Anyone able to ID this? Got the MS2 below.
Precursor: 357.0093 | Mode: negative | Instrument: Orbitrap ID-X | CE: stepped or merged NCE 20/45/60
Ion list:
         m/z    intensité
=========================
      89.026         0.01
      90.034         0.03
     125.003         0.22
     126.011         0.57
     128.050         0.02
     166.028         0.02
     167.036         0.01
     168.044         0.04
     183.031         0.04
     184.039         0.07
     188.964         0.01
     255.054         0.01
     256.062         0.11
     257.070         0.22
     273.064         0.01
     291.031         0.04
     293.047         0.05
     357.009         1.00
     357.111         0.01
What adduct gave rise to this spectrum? [M-H]-. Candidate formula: C17H11ClN2O3S. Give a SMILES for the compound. O=C1Nc2cccc3cc(S(=O)(=O)Nc4ccccc4Cl)cc1c23.
